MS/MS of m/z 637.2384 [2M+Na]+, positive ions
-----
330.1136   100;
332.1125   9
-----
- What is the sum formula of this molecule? C16H21NO3S
- Which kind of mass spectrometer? Bruker timsTOF Pro 2
- Energy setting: 40 eV
- CCS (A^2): 244.1
